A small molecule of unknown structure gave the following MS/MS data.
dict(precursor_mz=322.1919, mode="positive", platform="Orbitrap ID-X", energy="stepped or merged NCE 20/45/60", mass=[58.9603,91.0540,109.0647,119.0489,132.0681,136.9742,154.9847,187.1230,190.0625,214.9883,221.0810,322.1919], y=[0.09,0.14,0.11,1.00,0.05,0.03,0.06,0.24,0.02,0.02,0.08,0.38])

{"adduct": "[M+H-H2O]+", "formula": "C20H25N3O2", "class": "Benzene and substituted derivatives / Anilides", "smiles": "Cc1ccc(C(=O)NCCCCCC(=O)Nc2ccccc2N)cc1"}
